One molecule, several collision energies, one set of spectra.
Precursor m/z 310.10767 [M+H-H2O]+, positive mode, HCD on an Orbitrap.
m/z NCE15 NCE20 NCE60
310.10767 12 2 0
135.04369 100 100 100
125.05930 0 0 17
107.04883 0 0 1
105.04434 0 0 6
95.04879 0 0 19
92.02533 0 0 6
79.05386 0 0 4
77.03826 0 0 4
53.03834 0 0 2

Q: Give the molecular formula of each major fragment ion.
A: 135.04369 C8H7O2+, 95.04879 C6H7O+
Q: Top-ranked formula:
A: C18H17NO5
Q: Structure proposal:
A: COc1ccc(C(=O)NCC(O)(c2ccoc2)c2ccco2)cc1
